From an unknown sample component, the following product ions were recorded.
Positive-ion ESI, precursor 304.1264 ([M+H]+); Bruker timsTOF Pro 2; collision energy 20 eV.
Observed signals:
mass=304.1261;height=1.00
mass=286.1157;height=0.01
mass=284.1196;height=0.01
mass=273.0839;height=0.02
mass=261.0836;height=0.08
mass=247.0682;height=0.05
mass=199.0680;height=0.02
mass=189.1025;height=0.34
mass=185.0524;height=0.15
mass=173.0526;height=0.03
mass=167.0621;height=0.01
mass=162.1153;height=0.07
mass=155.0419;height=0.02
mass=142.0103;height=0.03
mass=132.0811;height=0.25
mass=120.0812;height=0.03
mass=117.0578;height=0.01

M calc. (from [M+H]+): 304.1264 - 1.0073 = 303.1191 Da
Of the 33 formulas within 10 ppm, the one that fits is C16H15F2N3O (+2.7 ppm, RDBE 10).
Formulas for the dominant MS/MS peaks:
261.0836 C14H11F2N2O+, loss of C2H5N
247.0682 C13H9F2N2O+, loss of C3H7N
189.1025 C11H13N2O+, loss of C5H3F2N
185.0524 C8H7F2N2O+, loss of C8H9N
162.1153 C10H14N2+, loss of C6H2F2NO
132.0811 C9H10N+, loss of C7H6F2N2O
120.0812 C8H10N+, loss of C8H6F2N2O
Substructure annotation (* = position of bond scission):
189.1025 *C(=O)N1CCN(C)Cc2ccccc21
185.0524 *CCN(*)C(=O)c1ncc(F)cc1F
162.1153 *N1CCN(C)Cc2ccccc21
132.0811 *CN(C)Cc1ccccc1*
The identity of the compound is CN1CCN(C(=O)c2ncc(F)cc2F)c2ccccc2C1, formula C16H15F2N3O.
